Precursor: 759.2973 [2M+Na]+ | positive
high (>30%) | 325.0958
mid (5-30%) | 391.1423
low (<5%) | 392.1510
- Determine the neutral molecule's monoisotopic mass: 368.1536
- From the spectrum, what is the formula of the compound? C21H21FN2O3
- Major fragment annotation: 325.0958 C16H15FN2NaO3+
- How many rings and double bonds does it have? 12
- Detected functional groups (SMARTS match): amide; imide; benzene ring; aryl fluoride
- Give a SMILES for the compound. O=C(CN1C(=O)C2C3C=CC(C3)C2C1=O)NCC1(c2cccc(F)c2)CC1
- Instrument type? Bruker timsTOF Pro 2
- Collision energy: 60 eV
- Collision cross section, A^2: 267.8
